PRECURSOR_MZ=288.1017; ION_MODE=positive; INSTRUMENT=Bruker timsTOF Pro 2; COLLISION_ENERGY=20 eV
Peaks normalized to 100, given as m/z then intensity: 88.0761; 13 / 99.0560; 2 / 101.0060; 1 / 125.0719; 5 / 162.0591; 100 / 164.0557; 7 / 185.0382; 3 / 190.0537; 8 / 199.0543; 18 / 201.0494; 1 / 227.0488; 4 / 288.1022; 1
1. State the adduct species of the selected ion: [M+H]+
2. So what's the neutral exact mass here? 287.0940
3. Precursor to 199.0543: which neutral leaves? C3H7NO2
4. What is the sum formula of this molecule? C11H17N3O4S
5. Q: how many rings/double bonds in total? 5
6. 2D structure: C(C)(SCC(=O)N(C)OC)C(=O)Nc1cc(C)on1
7. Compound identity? 2-({[methoxy(methyl)carbamoyl]methyl}sulfanyl)-N-(5-methyl-1,2-oxazol-3-yl)propanamide
